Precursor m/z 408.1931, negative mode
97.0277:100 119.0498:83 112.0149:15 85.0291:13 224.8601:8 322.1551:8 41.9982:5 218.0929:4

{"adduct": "[M-H]-", "neutral_mass": "409.2002", "formula": "C23H27N3O4", "precursor_ion": "C23H26N3O4-", "diagnostic_ions": "41.9982 = cyanate", "class": "Phenoxyacetic acid derivatives", "smiles": "Cc1ccc(Cn2nc(CCCc3ccc(OC(C)(C)C(=O)O)cc3)[nH]c2=O)cc1", "instrument": "Orbitrap ID-X", "collision_energy": "60% (normalized)"}
